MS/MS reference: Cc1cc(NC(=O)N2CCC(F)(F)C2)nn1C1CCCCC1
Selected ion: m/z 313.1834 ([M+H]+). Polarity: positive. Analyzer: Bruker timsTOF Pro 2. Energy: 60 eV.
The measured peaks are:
30-100%:
124.0509 [C5H6N3O+], 108.0624 [C4H8F2N+], 88.0562 [C4H7FN+]
5-30%:
96.0562 [C4H6N3+], 68.0502 [C4H6N+]
0-5%:
81.0453, 134.0415 [C5H6F2NO+], 83.0246 [C3H3N2O+], 86.0406 [C4H5FN+]
CCS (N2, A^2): 177.3
